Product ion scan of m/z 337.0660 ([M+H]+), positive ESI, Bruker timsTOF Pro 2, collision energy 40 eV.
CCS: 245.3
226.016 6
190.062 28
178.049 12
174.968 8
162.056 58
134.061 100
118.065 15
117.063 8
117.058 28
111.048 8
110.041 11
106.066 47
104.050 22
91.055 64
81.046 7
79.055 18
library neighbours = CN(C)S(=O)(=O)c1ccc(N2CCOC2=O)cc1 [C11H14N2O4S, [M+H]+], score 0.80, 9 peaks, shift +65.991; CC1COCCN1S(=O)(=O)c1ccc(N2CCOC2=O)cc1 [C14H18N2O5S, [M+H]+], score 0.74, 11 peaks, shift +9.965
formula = C15H13FN2O4S
fragments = 226.016 C9H8NO4S+, 118.065 C8H8N+, 110.041 C6H5FN+, 79.055 C6H7+
rdbe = 10
smiles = O=C1OCCN1c1ccc(S(=O)(=O)Nc2ccccc2F)cc1
